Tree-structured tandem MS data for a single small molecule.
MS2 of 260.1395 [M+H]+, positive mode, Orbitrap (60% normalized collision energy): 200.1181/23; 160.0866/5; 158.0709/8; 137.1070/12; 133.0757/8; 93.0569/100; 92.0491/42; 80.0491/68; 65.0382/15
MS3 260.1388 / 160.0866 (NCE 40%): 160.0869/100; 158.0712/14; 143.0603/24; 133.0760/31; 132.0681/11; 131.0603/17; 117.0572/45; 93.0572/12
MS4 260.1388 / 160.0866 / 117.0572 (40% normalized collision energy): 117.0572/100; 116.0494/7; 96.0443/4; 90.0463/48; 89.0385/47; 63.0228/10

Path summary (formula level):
C14H18N3O2+, minus C5H8O2 gives C9H10N3+, minus CH3N2 gives C8H7N+
FORMULA: C14H17N3O2
SMILES: CC(C)(C)c1cc(C(=O)O)nn1Cc1cccnc1
